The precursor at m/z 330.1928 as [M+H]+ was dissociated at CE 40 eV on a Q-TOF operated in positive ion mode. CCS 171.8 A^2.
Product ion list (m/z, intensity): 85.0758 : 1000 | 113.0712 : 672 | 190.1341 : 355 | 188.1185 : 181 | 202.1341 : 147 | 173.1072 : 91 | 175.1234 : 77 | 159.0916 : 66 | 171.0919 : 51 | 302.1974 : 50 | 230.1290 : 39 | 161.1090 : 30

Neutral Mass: 329.1852
Precursor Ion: C17H24N5O2+
Fragments: 202.1341 C12H16N3+, 190.1341 C11H16N3+, 188.1185 C11H14N3+, 175.1234 C11H15N2+, 173.1072 C11H13N2+, 159.0916 C10H11N2+, 113.0712 C5H9N2O+, 85.0758 C4H9N2+
Formula: C17H23N5O2
Rdbe: 9
Groups: amide; lactam; tertiary amine; aniline nitrogen; pyridine; piperazine; pyrrolidine
Smiles: O=C1CN(CC(=O)N2Cc3ncccc3N3CCCC3C2)CCN1
